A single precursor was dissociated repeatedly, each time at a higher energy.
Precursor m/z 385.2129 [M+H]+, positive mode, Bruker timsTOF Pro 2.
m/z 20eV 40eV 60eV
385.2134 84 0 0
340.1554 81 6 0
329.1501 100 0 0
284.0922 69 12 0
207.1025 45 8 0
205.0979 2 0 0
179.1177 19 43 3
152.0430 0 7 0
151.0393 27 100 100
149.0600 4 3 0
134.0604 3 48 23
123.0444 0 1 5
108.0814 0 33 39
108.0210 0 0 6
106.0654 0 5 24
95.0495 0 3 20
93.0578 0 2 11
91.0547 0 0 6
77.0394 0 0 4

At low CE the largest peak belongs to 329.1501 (C18H21N2O4+); by high CE, 151.0393 (C8H7O3+) is largest.
{"fragments": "340.1554 C20H22NO4+, 329.1501 C18H21N2O4+, 284.0922 C16H14NO4+, 207.1025 C12H15O3+, 179.1177 C10H15N2O+, 151.0393 C8H7O3+, 134.0604 C8H8NO+, 108.0814 C7H10N+", "formula": "C22H28N2O4", "smiles": "CCNC(=O)c1ccc(C)c(NC(=O)c2ccc(OC)cc2OCC(C)C)c1", "name": "N-ethyl-3-[4-methoxy-2-(2-methylpropoxy)benzamido]-4-methylbenzamide"}
